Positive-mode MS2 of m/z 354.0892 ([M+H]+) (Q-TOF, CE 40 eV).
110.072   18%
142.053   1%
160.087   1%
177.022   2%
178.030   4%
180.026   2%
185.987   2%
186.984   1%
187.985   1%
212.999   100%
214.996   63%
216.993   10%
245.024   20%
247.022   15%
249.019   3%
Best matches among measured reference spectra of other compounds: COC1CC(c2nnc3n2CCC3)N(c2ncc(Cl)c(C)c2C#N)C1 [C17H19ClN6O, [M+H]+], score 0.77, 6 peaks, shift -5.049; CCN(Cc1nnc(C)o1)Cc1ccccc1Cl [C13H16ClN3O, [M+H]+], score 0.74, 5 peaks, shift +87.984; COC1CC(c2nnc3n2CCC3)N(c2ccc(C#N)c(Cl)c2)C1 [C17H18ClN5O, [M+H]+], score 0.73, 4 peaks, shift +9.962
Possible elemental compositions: C12H17ClF5NO3 (+0.6 ppm), C15H17Cl2N5O (+2.6 ppm), C12H21Cl2N5OS (-7.0 ppm), C11H23ClF2NO3PS (+7.5 ppm), C10H19ClF3N3O3S (+8.9 ppm); 107 CHNOPSFCl formulas within 10 ppm
Formula: C15H17Cl2N5O
Any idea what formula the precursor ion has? C15H18Cl2N5O+
Precursor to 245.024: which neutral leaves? C5H7N3
Substructure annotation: methoxy, pyridine, pyrrolidine, aryl chloride
Any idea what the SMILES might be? COC1CC(c2nnc3n2CCC3)N(c2ncc(Cl)cc2Cl)C1
Can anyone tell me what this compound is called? 3,5-dichloro-2-[(2S,4R)-4-methoxy-2-{5H,6H,7H-pyrrolo[2,1-c][1,2,4]triazol-3-yl}pyrrolidin-1-yl]pyridine
